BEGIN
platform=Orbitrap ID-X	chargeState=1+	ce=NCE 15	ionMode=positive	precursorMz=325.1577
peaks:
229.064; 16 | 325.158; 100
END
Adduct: [M+H]+
Formula: C16H24N2O3S
Smiles: CN(c1ccc(C(=O)NC2CCCCCC2)cc1)S(C)(=O)=O
